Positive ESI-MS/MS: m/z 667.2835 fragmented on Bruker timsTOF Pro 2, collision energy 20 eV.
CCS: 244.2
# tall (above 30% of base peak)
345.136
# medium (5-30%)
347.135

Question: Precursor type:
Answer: [2M+Na]+
Question: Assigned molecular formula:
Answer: C15H22N4O2S
Question: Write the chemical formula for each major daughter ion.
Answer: 345.136 C15H22N4NaO2S+
